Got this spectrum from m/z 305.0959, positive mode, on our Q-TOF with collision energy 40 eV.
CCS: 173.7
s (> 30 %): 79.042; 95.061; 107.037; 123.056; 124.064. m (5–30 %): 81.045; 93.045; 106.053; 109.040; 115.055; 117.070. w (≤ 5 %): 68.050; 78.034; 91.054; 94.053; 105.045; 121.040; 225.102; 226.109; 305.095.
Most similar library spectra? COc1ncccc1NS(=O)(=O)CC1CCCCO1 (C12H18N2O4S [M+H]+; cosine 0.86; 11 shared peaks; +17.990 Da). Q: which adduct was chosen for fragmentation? [M+H]+. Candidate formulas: C15H16N2O3S (+1.5 ppm), C14H18ClFO4 (+2.8 ppm), C10H23Cl2N2O2P (+4.0 ppm), C20H13FO2 (-4.4 ppm), C12H18Cl2N4O (+9.4 ppm); 60 CHNOPSFCl formulas within 10 ppm. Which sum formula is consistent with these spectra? C15H16N2O3S. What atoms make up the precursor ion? C15H17N2O3S+. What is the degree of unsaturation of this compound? 9. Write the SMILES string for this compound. COc1ncccc1NS(=O)(=O)c1ccc2c(c1)CCC2. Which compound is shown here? N-(2-methoxypyridin-3-yl)-2,3-dihydro-1H-indene-5-sulfonamide.
